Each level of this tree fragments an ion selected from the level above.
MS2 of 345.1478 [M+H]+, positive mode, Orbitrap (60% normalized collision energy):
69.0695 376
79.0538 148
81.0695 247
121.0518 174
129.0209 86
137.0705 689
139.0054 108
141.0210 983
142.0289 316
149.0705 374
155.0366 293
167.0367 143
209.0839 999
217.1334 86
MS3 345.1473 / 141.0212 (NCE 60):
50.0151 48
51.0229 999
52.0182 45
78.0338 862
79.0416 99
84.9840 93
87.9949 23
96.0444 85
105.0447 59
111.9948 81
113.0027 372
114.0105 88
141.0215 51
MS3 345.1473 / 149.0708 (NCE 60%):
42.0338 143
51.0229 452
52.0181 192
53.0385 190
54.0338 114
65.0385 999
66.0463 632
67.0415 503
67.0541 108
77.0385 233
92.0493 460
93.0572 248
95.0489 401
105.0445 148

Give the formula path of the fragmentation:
C18H22ClN4O+, minus C12H16N2O gives C6H6ClN2+
C18H22ClN4O+, minus C10H13ClN2 gives C8H9N2O+
formula: C18H21ClN4O
smiles: C(C1CCN(c2ccncc2Cl)CC1)n1nc(C2CC2)ccc1=O
name: 2-{[1-(3-chloropyridin-4-yl)piperidin-4-yl]methyl}-6-cyclopropyl-2,3-dihydropyridazin-3-one
